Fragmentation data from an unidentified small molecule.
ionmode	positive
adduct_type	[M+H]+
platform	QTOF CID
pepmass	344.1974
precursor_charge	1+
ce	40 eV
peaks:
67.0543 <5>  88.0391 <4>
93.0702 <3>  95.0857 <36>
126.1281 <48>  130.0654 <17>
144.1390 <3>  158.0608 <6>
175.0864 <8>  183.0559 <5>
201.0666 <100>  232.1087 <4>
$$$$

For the [M+H]+ case the neutral comes to 344.1974 - 1.0073 = 343.1901 Da.
Note: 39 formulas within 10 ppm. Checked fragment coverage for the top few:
C12H25N9OS -0.4 ppm, 94%
C10H27FN7O3P +1.2 ppm, 92%
C19H25N3O3 +1.5 ppm, 100%
C9H23F2N9O3 +2.7 ppm, 92%
The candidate C19H25N3O3 wins on explained fragment intensity; error +1.5 ppm, RDBE 9.
Major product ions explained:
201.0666 C11H9N2O2+, loss of C8H17NO
183.0559 C11H7N2O+, loss of C8H19NO2
175.0864 C10H11N2O+, loss of C9H15NO2
158.0608 C10H8NO+, loss of C9H18N2O2
130.0654 C9H8N+, loss of C10H18N2O3
126.1281 C8H16N+, loss of C11H10N2O3
95.0857 C7H11+, loss of C12H15N3O3
The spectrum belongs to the C19H25N3O3 compound CN(CC1CCCCC1O)C(=O)NCc1cc(=O)[nH]c2ccccc12.
